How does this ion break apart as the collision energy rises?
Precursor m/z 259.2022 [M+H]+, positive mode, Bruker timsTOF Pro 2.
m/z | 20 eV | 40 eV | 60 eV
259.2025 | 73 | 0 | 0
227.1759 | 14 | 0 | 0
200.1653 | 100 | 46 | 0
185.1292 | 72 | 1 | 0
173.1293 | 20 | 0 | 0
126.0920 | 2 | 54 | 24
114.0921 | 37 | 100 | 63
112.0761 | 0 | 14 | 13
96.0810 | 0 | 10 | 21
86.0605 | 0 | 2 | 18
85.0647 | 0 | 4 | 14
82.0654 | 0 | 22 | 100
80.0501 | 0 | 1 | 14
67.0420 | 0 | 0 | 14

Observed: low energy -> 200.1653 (C11H22NO2+) base peak; high energy -> 82.0654 (C5H8N+) base peak.
Annotate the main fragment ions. 227.1759 C12H23N2O2+; 200.1653 C11H22NO2+; 185.1292 C9H17N2O2+; 173.1293 C8H17N2O2+; 126.0920 C7H12NO+; 114.0921 C6H12NO+; 112.0761 C6H10NO+; 96.0810 C6H10N+
Molecular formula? C13H26N2O3
Common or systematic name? 1-(3-hydroxy-3-methylbutyl)-2-(methoxymethyl)-N-methylpyrrolidine-2-carboxamide
Structure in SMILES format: CNC(=O)C1(COC)CCCN1CCC(C)(C)O
